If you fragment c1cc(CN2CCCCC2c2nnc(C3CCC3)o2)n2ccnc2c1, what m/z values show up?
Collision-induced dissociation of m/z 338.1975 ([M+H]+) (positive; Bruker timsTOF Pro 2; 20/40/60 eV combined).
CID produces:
78.0348 2
96.0815 2
119.0610 17
131.0611 71
139.0872 17
214.1345 43
220.1453 4
310.1667 3
338.1985 100
